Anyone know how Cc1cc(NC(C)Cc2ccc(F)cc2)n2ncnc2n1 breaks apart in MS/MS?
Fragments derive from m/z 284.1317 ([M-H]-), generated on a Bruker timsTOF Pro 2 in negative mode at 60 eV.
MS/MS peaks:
major (above 30% of base peak): 83.037 147.067 [C7H7N4-] | moderate (5-30%): 106.040 109.046 [C7H6F-] 132.058 133.051 [C6H5N4-] 148.060 [C6H6N5-] 174.078 [C8H8N5-]
Ion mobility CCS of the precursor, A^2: 168.7
